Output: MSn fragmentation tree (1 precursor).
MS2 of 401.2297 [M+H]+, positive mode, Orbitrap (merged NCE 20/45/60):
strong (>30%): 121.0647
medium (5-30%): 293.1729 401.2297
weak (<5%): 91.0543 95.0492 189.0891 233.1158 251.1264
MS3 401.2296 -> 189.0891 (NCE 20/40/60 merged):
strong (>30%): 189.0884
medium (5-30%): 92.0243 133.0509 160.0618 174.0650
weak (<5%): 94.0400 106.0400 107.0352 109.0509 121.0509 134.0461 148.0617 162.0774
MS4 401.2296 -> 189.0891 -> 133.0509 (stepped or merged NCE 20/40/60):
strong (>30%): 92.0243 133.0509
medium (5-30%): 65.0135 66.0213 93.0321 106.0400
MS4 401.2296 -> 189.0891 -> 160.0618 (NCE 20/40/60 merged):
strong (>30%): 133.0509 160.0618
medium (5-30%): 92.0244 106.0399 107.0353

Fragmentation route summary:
C20H29N6O3+ -(C12H20O3)-> C8H9N6+ -(C2H4N2)-> C6H5N4+
C20H29N6O3+ -(C12H20O3)-> C8H9N6+ -(CH3N)-> C7H6N5+
Determine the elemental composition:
C20H28N6O3
Chemical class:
Purines and purine derivatives
What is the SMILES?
OCCN(CCO)c1nc(NCc2ccc(OC)cc2)c2ncn(C(C)C)c2n1
